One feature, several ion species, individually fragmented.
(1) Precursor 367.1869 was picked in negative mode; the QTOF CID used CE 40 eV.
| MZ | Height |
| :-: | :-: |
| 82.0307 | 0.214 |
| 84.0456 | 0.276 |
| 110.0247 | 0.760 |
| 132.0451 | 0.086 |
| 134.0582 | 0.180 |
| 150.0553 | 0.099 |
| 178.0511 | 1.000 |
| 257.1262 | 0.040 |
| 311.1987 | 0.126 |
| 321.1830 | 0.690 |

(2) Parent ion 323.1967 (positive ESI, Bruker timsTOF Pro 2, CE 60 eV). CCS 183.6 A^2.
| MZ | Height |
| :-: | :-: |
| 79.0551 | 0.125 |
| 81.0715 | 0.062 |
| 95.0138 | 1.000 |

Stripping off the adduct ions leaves 322.1887 from 367.1869 as [M+HCOO]-; 322.1894 from 323.1967 as [M+H]+.
1. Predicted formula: C17H26N2O4
2. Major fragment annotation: from the [M+HCOO]- precursor, 321.1830 C17H25N2O4-; 178.0511 C9H8NO3-; 110.0247 C5H4NO2-; 84.0456 C4H6NO-; 82.0307 C4H4NO-
3. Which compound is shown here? N-(3-ethoxy-2,2-dimethylcyclobutyl)-4-[(furan-2-yl)formamido]butanamide
4. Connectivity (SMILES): CCOC1CC(NC(=O)CCCNC(=O)c2ccco2)C1(C)C
